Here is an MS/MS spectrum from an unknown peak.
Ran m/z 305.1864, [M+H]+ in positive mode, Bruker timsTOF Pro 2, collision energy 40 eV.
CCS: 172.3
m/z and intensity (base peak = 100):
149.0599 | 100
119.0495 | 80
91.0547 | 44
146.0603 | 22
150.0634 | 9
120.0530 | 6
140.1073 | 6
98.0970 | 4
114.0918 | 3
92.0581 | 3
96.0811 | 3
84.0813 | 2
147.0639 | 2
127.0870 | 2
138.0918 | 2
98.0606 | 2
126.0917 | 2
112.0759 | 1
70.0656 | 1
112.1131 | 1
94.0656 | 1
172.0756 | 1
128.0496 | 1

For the [M+H]+ case the neutral comes to 305.1864 - 1.0073 = 304.1791 Da.
Got 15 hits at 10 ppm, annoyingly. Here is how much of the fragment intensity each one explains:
C10H24N8OS -0.8 ppm, 24%
C17H24N2O3 +1.4 ppm, 96%
C12H25ClN6O +4.2 ppm, 43%
C11H25N6O2P +4.8 ppm, 25%
C10H21FN8O2 +6.5 ppm, 26%
Best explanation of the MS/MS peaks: C17H24N2O3 (+1.4 ppm, RDBE 7).
Peak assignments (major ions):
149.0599 C9H9O2+, loss of C8H16N2O
146.0603 C9H8NO+, loss of C8H17NO2
140.1073 C8H14NO+, loss of C9H11NO2
119.0495 C8H7O+, loss of C9H18N2O2
91.0547 C7H7+, loss of C10H18N2O3; benzyl/tropylium
Everything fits N-[(4-cyclopropylmorpholin-2-yl)methyl]-2-(methoxymethyl)benzamide, C17H24N2O3, SMILES COCc1ccccc1C(=O)NCC1CN(C2CC2)CCO1.
